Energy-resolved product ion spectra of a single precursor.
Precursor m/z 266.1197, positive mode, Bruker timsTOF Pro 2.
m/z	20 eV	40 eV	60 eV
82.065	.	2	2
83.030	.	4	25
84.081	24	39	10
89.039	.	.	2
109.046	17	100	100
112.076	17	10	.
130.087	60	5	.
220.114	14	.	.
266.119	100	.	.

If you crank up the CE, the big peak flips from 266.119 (C14H17FNO3+) to 109.046 (C7H6F+).
How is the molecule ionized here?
[M+H]+
Which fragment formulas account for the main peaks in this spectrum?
220.114 C13H15FNO+; 130.087 C6H12NO2+; 112.076 C6H10NO+; 109.046 C7H6F+; 84.081 C5H10N+
What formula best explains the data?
C14H16FNO3
Give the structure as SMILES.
CC1(C(=O)O)CCN(C(=O)Cc2ccc(F)cc2)C1
Name:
1-[2-(4-fluorophenyl)acetyl]-3-methylpyrrolidine-3-carboxylic acid
